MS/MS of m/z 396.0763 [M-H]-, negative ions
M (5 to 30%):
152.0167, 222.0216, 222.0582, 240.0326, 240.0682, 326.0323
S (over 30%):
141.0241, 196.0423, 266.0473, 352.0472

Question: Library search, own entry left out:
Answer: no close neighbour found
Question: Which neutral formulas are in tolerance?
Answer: C17H19NO8S (+1.1 ppm), C15H21F2NO5S2 (+1.7 ppm), C18H12FN5O5 (+3.3 ppm); 92 CHNOPSFCl formulas within 5 ppm
Question: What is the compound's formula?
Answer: C17H19NO8S
Question: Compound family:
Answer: Carboxylic acids and derivatives / Amino acids, peptides, and analogues
Question: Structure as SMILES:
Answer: C1(C2CCCO2)=C(C(=O)OCc2oc(=O)oc2C)N2C(=O)C(C(C)O)C2S1
Question: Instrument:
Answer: Orbitrap ID-X
Question: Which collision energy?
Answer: NCE 20
